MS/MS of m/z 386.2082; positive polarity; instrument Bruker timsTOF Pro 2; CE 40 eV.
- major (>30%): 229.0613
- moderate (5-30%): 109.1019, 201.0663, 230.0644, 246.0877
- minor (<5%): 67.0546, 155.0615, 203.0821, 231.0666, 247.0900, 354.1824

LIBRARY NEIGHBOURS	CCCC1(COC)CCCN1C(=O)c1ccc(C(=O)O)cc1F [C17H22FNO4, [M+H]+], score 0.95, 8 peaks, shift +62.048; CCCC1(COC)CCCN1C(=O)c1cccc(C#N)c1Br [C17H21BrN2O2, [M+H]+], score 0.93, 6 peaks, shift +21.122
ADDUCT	[M+H]+
NEUTRAL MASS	385.2002
FORMULA	C21H27N3O4
FRAGMENTS	246.0877 C12H12N3O3+, 229.0613 C12H9N2O3+, 201.0663 C11H9N2O2+, 109.1019 C8H13+
RDBE	10
GROUPS	carboxylic acid; amide; methoxy; benzene ring; pyrazole
NAME	1-[4-({[1-(2-methoxyethyl)cyclopentyl]methyl}carbamoyl)phenyl]-5-methyl-1H-pyrazole-4-carboxylic acid
SMILES	COCCC1(CNC(=O)c2ccc(-n3ncc(C(=O)O)c3C)cc2)CCCC1
